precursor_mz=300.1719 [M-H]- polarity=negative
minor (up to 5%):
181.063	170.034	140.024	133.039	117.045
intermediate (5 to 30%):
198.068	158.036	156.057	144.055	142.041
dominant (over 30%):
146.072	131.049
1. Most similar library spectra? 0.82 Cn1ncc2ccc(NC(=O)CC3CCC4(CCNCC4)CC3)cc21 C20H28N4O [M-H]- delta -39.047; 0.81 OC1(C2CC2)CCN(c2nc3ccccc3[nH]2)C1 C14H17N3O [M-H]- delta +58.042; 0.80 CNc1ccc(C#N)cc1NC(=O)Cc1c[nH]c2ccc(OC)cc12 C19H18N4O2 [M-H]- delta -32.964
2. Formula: C17H23N3O2
3. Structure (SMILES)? CCC(OC1CCCC1)C(=O)Nc1cc(C#N)ccc1NC
4. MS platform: Bruker timsTOF Pro 2
5. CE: 40 eV
6. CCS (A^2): 188.3
